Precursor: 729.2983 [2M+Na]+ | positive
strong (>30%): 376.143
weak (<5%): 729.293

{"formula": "C20H20FN3O2", "precursor_ion": "C40H40F2N6NaO4+", "fragments": "376.143 C20H20FN3NaO2+", "instrument": "Bruker timsTOF Pro 2", "collision_energy": "20 eV", "ccs": "261.2"}
